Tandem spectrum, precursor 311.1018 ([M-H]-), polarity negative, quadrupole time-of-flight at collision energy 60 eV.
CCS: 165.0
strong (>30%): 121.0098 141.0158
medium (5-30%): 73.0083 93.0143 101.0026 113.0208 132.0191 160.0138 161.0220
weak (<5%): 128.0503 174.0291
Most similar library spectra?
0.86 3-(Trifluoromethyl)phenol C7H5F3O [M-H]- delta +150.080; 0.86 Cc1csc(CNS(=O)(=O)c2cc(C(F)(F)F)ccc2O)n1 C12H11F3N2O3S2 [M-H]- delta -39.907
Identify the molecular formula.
C15H15F3N2O2
Q: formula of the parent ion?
C15H14F3N2O2-
Assigned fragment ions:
161.0220 C7H4F3O-; 160.0138 C7H3F3O-; 141.0158 C7H3F2O-; 132.0191 C6H3F3-
Compound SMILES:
C=CCOc1ccc(C(F)(F)F)cc1C(=O)NCC(C)C#N
